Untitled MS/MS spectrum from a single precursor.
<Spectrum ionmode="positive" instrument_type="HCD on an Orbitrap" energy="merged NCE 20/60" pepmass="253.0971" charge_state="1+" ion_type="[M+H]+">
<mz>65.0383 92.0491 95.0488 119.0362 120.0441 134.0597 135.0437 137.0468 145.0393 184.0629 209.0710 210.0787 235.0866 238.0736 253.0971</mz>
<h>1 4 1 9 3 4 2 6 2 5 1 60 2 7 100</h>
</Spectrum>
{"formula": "C15H12N2O2", "smiles": "COc1cccc(-c2nc(=O)c3ccccc3[nH]2)c1", "name": "2-(3-methoxyphenyl)quinazolin-4(3H)-one"}
